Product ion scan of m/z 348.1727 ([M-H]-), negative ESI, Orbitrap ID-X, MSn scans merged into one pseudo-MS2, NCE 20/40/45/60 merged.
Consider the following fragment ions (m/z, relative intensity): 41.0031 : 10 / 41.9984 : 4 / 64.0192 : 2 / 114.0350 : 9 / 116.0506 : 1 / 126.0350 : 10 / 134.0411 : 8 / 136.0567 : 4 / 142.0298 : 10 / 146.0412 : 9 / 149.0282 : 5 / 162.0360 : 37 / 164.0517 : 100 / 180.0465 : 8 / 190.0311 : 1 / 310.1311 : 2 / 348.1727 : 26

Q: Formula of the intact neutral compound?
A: C18H24FN3O3
Q: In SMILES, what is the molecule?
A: CC1(C)CN(CCNC(=O)C2CC(=O)Nc3cc(F)ccc32)CCO1
